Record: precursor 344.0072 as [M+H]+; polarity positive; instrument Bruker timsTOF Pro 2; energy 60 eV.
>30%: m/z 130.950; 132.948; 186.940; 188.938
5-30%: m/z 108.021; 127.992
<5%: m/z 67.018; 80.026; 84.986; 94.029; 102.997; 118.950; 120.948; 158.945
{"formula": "C12H14BrN3O2S", "smiles": "Cc1cc(Br)oc1C(=O)Nc1nnc(C(C)(C)C)s1"}
